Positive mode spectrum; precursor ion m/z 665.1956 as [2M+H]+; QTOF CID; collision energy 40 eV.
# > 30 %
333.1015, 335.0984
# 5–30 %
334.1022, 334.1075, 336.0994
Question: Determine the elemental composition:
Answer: C17H17ClN2O3
